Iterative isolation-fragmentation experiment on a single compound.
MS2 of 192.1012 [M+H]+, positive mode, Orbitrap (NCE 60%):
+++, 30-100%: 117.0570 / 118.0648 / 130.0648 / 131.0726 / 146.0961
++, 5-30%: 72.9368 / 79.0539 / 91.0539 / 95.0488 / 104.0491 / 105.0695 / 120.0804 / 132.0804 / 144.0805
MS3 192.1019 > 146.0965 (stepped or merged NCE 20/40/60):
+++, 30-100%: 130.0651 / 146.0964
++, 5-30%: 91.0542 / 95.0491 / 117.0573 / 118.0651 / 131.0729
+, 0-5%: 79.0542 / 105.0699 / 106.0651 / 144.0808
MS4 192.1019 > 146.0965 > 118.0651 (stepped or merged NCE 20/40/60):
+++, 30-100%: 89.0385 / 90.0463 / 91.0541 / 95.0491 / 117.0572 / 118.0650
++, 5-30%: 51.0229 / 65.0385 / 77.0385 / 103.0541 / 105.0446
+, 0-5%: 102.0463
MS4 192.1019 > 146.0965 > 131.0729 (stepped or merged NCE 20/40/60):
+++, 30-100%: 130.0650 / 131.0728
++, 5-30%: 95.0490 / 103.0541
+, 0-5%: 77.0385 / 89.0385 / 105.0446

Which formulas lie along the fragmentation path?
C11H14NO2+ -(CH2O2)-> C10H12N+ -(C2H4)-> C8H8N+
C11H14NO2+ -(CH2O2)-> C10H12N+ -(CH3)-> C9H9N+
Q: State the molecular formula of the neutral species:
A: C11H13NO2
Q: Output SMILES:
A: CN1CC(C(=O)O)Cc2ccccc21
